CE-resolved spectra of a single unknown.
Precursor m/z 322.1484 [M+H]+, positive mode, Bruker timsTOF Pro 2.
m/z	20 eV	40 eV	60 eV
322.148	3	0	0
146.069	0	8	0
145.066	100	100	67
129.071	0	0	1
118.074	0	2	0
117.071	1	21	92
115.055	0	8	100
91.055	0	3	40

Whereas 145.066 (C10H9O+) is the most intense fragment under gentle conditions, 115.055 (C9H7+) prevails under harsh ones.
Question: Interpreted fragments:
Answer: 145.066 C10H9O+; 117.071 C9H9+; 115.055 C9H7+; 91.055 C7H7+
Question: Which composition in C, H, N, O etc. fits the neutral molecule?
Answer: C17H23NO3S
Question: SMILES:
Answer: c12cc(C(=O)N(C(C)CS(C)(=O)=O)C3CC3)ccc1CCC2
Question: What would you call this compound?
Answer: N-cyclopropyl-N-(1-methanesulfonylpropan-2-yl)-2,3-dihydro-1H-indene-5-carboxamide
